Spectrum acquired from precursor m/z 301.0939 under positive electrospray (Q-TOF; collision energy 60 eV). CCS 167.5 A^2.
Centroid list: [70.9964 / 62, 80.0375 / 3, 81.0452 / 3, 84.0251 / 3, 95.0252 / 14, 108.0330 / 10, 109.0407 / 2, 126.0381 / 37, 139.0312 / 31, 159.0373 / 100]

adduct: [M+H]+
formula: C12H14F2N4OS
smiles: CCc1nc(CNC(=O)c2ccn(CC(F)F)n2)cs1
